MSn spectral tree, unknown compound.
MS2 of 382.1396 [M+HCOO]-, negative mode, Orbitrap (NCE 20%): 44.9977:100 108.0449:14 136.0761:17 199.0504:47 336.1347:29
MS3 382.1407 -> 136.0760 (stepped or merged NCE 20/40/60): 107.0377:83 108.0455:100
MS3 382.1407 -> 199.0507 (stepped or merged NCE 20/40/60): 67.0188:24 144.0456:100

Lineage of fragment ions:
C20H20N3O5- -(C12H10N2O4)-> C8H10NO-
C20H20N3O5- -(C9H13NO3)-> C11H7N2O2-
FORMULA	C19H19N3O3
SMILES	CCOc1ccccc1NC(=O)NCc1ccc(-c2ccco2)nc1
